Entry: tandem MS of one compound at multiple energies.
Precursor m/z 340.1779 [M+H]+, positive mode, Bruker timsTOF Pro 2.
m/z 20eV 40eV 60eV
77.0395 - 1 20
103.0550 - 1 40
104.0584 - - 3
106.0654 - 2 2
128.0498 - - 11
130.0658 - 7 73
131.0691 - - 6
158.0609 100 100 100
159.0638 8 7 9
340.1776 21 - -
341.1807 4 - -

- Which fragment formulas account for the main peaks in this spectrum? 158.0609 C10H8NO+, 130.0658 C9H8N+, 128.0498 C9H6N+, 77.0395 C6H5+
- Formula: C18H21N5O2
- Report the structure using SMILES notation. COCCn1nnc2c1CCN(C(=O)c1cn(C)c3ccccc13)C2
- Compound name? 3-[1-(2-methoxyethyl)-1H,4H,5H,6H,7H-[1,2,3]triazolo[4,5-c]pyridine-5-carbonyl]-1-methyl-1H-indole
